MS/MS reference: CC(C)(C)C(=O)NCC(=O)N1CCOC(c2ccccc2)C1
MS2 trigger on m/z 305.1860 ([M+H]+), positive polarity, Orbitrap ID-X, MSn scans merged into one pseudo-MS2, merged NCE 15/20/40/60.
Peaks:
intense (above 30% of base peak): 57.070 [C4H9+], 164.107 [C10H14NO+]. moderate (5-30%): 45.033 [C2H5O+], 91.054 [C7H7+], 103.054 [C8H7+], 105.070 [C8H9+], 118.065 [C8H8N+], 119.073 [C8H9N+], 120.081 [C8H10N+], 142.086 [C7H12NO2+], 146.096 [C10H12N+], 305.187.
